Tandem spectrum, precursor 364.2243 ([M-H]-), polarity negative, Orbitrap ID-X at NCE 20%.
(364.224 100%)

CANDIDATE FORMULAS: C19H31N3O4 (+0.3 ppm), C14H32ClN7O2 (+2.7 ppm), C22H30F3N (-4.0 ppm), C17H36NO5P (-4.2 ppm); 14 CHNOPSFCl formulas within 5 ppm
FORMULA: C19H31N3O4
